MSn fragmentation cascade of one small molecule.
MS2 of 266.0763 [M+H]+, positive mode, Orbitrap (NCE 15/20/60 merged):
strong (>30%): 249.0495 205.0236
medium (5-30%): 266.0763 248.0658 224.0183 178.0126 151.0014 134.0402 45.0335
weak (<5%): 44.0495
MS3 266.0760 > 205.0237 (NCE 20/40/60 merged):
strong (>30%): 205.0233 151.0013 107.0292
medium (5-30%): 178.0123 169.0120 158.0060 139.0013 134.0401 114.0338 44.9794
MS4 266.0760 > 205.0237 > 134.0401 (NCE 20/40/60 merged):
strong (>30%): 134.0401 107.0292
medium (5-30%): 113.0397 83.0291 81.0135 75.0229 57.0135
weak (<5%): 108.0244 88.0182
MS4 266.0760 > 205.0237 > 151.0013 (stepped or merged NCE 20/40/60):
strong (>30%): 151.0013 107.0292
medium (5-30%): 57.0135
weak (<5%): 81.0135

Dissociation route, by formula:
C12H13FN3OS+ -(C2H7NO)-> C10H6FN2S+ -(C2H2N2)-> C8H4FS+
1. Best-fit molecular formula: C12H12FN3OS
2. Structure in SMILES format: NCCNC(=O)c1ncsc1-c1cccc(F)c1
3. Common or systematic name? N-(2-Aminoethyl)-5-(3-fluorophenyl)-1,3-thiazole-4-carboxamide
